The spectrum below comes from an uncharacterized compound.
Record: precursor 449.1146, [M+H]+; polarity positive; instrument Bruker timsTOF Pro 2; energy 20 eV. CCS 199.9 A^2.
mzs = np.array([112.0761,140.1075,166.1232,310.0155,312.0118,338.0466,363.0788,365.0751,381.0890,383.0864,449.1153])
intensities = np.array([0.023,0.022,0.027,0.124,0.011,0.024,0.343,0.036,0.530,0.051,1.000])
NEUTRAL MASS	448.1069
FORMULA	C21H22Cl2N4O3
GROUPS	amide; benzene ring; piperazine; aryl chloride
SMILES	CC1(C)CN(C(=O)C2CC2)CCN1C(=O)c1ccc(Oc2cccc(Cl)c2Cl)nn1
